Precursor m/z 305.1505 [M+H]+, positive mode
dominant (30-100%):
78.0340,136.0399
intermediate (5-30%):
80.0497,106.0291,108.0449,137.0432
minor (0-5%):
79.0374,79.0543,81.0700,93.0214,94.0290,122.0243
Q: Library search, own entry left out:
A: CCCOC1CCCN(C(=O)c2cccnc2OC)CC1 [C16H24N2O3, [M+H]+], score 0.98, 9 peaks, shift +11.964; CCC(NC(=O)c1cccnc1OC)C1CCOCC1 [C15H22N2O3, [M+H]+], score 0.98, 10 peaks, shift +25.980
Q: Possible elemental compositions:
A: C16H20N2O4 (+3.0 ppm), C12H24F3O3P (+5.6 ppm), C16H20F4O (-5.9 ppm); 30 CHNOPSFCl formulas within 10 ppm
Q: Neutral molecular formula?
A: C16H20N2O4
Q: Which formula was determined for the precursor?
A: C16H21N2O4+
Q: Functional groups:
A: carboxylic acid; amide; methoxy; pyridine; pyrrolidine
Q: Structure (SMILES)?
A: C1CCCC2C1CC(C(=O)O)N2C(=O)c1cccnc1OC
Q: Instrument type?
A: Bruker timsTOF Pro 2
Q: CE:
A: 60 eV
Q: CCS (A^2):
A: 167.5
